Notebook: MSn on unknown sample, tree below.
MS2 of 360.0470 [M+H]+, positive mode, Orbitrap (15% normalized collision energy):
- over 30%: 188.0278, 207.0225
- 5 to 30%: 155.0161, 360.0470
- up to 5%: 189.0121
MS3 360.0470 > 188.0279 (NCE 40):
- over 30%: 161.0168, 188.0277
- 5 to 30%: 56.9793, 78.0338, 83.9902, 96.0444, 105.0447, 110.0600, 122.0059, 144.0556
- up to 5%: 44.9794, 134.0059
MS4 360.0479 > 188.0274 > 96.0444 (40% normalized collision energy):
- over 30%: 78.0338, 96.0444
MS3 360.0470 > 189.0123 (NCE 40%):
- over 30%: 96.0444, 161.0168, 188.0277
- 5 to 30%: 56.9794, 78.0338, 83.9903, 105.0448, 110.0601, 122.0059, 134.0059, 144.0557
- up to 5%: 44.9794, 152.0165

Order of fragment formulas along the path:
C16H14N3O3S2+ -(C7H8O3S)-> C9H6N3S+
C16H14N3O3S2+ -(C7H9NO2S)-> C9H5N2OS+
Formula:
C16H13N3O3S2
Best-matching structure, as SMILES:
c1(C(=O)NS(=O)(=O)c2ccc(C)cc2)csc(-c2ccccn2)n1
